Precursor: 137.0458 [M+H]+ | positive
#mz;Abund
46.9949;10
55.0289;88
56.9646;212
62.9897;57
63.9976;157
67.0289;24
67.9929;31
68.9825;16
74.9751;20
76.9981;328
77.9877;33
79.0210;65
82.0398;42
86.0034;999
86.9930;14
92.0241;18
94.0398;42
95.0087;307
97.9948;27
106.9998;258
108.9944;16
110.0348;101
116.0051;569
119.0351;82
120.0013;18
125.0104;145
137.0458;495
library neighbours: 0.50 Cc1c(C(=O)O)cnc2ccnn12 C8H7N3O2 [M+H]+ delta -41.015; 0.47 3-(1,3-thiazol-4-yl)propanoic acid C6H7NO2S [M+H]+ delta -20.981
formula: C5H4N4O
neutral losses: H2O (water) to 119.0351
class: Imidazopyrimidines / Purines and purine derivatives
np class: Alkaloids / Pseudoalkaloids
smiles: O=c1nc[nH]c2nc[nH]c12
name: Hypoxanthine
reported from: Escherichia coli, Homo sapiens, among others
instrument: Orbitrap ID-X
collision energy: NCE 20/45/60 merged
